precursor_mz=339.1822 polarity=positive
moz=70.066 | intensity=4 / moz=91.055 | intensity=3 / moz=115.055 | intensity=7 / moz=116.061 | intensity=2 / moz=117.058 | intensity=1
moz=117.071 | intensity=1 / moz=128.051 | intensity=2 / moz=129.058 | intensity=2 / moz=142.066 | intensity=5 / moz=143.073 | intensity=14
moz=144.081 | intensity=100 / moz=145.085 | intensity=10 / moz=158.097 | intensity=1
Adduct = [M+H]+
Candidate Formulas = C19H22N4O2 (+1.9 ppm), C15H30O6S (-4.1 ppm), C18H26O6 (+5.9 ppm), C16H26N4O2S (-8.1 ppm); 39 CHNOPSFCl formulas within 10 ppm
Formula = C19H22N4O2
Smiles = Cc1nc(C2CCCN2C(=O)CCc2c[nH]c3c(C)cccc23)no1
Instrument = Bruker timsTOF Pro 2
Collision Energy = 60 eV
Ccs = 174.2
